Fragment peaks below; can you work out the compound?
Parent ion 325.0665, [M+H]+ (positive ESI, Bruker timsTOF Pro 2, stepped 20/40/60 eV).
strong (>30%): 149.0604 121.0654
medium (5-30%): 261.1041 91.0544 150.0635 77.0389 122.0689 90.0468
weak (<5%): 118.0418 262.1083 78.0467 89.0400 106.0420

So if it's [M+H]+, the molecule itself is 325.0665 - 1.0073 = 324.0592 Da.
Formula: C14H13FN2O4S, +3.8 ppm, RDBE 9 (one of 98 candidates at 10 ppm).
Explained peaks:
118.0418 C8H6O+, loss of C6H8FN2O3S
91.0544 C7H7+, loss of C7H7FN2O4S; benzyl/tropylium
90.0468 C7H6+, loss of C7H8FN2O4S
77.0389 C6H5+, loss of C8H9FN2O4S; phenyl
Putative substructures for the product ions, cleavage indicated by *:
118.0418 *Cc1ccc(C(*)=O)cc1
91.0544 *Cc1ccc(*)cc1
90.0468 *Cc1ccc(*)cc1
77.0389 *c1ccc(*)cc1
Formula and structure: C14H13FN2O4S; C(=O)(OC)c1ccc(CS(=O)(=O)Nc2ncccc2F)cc1
